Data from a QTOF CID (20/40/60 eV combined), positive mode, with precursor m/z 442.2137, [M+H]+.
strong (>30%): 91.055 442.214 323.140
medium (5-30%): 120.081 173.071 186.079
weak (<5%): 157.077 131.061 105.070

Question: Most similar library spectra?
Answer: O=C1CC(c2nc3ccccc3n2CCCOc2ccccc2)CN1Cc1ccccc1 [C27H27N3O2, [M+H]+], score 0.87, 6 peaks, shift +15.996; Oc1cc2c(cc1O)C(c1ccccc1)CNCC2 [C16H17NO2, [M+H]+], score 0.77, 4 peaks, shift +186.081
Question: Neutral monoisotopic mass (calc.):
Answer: 441.2052
Question: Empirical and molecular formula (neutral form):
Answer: C27H27N3O3
Question: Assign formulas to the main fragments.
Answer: 323.140 C19H19N2O3+; 186.079 C11H10N2O+; 173.071 C10H9N2O+; 157.077 C10H9N2+; 120.081 C8H10N+; 91.055 C7H7+
Question: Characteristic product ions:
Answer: 91.055 = benzyl/tropylium
Question: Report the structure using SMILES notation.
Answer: O=C1CC(c2nc3ccccc3n2CC(O)COc2ccccc2)CN1Cc1ccccc1
Question: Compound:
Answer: 1-benzyl-4-[1-(2-hydroxy-3-phenoxypropyl)-1H-1,3-benzodiazol-2-yl]pyrrolidin-2-one
